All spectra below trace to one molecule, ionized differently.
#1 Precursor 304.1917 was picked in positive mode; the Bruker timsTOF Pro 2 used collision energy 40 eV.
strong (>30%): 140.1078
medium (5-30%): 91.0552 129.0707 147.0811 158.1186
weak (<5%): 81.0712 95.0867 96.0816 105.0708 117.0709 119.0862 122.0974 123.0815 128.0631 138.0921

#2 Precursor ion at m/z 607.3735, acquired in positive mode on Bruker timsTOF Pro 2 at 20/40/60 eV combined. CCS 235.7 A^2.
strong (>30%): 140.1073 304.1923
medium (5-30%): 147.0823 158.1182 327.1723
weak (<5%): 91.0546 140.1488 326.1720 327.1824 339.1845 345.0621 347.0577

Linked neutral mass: 303.1844 from 304.1917 as [M+H]+; 303.1831 from 607.3735 as [2M+H]+
Proposed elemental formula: C18H25NO3. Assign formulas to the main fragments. from the [M+H]+ precursor, 158.1186 C8H16NO2+; 147.0811 C10H11O+; 140.1078 C8H14NO+; 129.0707 C10H9+; 91.0552 C7H7+. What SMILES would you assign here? O=C(O)CCC1CCCCN1C(=O)CCCc1ccccc1.
